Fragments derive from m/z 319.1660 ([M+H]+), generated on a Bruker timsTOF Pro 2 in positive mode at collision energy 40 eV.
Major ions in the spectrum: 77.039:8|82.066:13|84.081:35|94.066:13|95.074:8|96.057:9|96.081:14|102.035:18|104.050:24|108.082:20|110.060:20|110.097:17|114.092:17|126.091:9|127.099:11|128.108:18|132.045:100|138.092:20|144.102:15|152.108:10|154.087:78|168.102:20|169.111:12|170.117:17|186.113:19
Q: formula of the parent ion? C17H23N2O4+
Based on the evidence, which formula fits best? C17H22N2O4
What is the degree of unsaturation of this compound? 8
Give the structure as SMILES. COCC1CN(C(=O)COc2ccccc2C#N)CC(C)(C)O1
